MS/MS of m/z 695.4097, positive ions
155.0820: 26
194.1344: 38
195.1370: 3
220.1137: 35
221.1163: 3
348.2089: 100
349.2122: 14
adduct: [2M+H]+
formula: C19H26FN3O2
groups: lactam; urea; benzene ring; piperidine; aryl fluoride
smiles: Cc1cc(F)ccc1C1CCN(C(=O)NCC2(C)CCC(=O)N2)CC1
instrument: Bruker timsTOF Pro 2
collision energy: 40 eV
ccs: 265.8
